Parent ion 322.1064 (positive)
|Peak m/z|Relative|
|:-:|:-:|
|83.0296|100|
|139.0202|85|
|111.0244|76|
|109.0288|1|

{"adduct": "[M+H]+", "formula": "C14H15F4NO3", "smiles": "COC1(C(F)(F)F)CCCN(C(=O)c2cccc(O)c2F)C1", "instrument": "Bruker timsTOF Pro 2", "collision_energy": "60 eV", "ccs": "162.5"}
